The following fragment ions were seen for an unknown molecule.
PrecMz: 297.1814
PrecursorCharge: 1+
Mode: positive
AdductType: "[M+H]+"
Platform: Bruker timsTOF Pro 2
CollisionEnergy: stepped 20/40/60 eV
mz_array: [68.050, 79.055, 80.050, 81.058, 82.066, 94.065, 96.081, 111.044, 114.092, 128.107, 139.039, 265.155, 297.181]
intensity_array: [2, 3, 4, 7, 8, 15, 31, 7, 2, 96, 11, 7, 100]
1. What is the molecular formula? C15H24N2O4
2. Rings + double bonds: 5
3. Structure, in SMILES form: COCc1ccc(C(=O)N(C)CC2CC(OC)CN2C)o1
